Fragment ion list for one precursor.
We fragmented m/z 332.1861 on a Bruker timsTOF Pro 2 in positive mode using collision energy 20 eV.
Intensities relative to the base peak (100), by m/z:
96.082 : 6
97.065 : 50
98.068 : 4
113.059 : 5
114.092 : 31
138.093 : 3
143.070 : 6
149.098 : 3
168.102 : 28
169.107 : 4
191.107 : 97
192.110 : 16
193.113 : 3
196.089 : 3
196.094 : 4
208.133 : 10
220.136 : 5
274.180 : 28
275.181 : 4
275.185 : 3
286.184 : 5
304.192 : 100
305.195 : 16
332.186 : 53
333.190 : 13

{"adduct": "[M+H-NH3]+", "formula": "C19H28N2O4", "smiles": "Cc1cc(C)c(C)c(OCCC(=O)NCC2(C(N)=O)CCOCC2)c1"}
